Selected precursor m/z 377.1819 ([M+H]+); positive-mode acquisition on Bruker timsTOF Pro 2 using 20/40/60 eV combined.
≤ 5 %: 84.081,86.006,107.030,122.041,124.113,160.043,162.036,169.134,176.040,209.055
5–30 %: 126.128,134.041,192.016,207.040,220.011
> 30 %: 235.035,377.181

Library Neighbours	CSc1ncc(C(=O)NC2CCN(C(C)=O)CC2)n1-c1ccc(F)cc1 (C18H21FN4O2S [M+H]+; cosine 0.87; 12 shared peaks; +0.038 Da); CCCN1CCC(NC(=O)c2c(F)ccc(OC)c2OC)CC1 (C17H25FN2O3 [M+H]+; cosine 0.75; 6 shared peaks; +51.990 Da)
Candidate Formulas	C19H25FN4OS (+3.5 ppm), C19H28F3O2P (-8.7 ppm), C13H30ClFN4O3S (+9.3 ppm); 84 CHNOPSFCl formulas within 10 ppm
Formula	C19H25FN4OS
Fragments	235.035 C11H8FN2OS+, 220.011 C10H5FN2OS+, 126.128 C8H16N+
Smiles	O=C(NC1CCN(CCC)CC1)c1cnc(SC)n1-c1ccc(F)cc1
